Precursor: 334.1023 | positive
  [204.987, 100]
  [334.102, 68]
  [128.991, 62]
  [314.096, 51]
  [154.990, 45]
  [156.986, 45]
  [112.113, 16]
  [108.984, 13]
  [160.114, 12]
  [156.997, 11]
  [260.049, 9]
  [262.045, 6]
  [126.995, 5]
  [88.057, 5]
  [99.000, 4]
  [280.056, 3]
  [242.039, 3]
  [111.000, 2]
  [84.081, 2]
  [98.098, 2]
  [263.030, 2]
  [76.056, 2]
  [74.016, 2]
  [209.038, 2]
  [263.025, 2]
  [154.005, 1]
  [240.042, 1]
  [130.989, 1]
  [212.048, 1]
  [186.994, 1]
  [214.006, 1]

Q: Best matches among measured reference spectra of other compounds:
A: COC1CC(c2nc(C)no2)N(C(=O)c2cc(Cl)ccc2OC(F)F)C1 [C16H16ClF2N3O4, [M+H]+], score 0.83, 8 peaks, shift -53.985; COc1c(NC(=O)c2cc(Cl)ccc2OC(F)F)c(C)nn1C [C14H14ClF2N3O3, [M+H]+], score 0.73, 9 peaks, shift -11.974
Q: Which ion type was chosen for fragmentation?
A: [M+H]+
Q: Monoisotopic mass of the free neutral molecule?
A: 333.0943
Q: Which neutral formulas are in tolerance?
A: C16H16FN3O2S (+0.9 ppm), C15H18ClF2NO3 (+2.1 ppm), C13H20ClF4NS (+2.7 ppm), C10H19Cl2F2N5O (+4.7 ppm); 71 CHNOPSFCl formulas within 10 ppm
Q: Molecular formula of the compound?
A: C15H18ClF2NO3
Q: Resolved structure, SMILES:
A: CCC1CN(C(=O)c2cc(Cl)ccc2OC(F)F)CCCO1
Q: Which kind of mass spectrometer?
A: Bruker timsTOF Pro 2
Q: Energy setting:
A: 20/40/60 eV combined
Q: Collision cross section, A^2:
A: 169.2
